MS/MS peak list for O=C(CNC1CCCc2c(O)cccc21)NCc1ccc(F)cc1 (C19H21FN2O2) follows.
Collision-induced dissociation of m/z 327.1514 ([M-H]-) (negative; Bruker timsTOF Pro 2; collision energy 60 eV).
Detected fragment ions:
-----
[95.0304,999]
[106.0422,39]
[107.0497,25]
[119.0503,257]
[143.0505,372]
[144.0458,72]
[145.0663,243]
[147.0804,47]
[160.0776,191]
[181.0794,207]
-----
CCS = 174.7
